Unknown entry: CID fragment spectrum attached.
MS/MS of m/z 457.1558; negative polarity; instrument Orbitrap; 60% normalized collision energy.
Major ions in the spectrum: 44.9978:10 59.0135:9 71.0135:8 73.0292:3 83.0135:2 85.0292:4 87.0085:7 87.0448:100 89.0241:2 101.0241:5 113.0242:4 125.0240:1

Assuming [M+HCOO]-, what neutral mass results? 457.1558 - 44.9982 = 412.1576 Da.
81 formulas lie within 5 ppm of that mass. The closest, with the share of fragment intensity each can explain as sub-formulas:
C29H20N2O +0.1 ppm, 100%
C22H30Cl2O3 +1.0 ppm, 100%
C16H28O12 -1.2 ppm, 100%
Coverage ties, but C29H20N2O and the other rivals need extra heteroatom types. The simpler C16H28O12 is right (-1.2 ppm; RDBE 3).
Fragments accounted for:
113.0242 C5H5O3-, loss of C12H24O11; hexuronic-acid or hexose ring fragment
101.0241 C4H5O3-, loss of C13H24O11
87.0448 C4H7O2-, loss of C13H22O12
87.0085 C3H3O3-, loss of C14H26O11
85.0292 C4H5O2-, loss of C13H24O12
73.0292 C3H5O2-, loss of C14H24O12
71.0135 C3H3O2-, loss of C14H26O12
59.0135 C2H3O2-, loss of C15H26O12; acetate or sugar cross-ring ion
44.9978 CHO2-, loss of C16H28O12
Assign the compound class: Carbohydrates and carbohydrate conjugates
Output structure CC(C)C(=O)OC1C(O)C(CO)OC(OC2OC(CO)C(O)C(O)C2O)C1O, formula C16H28O12.
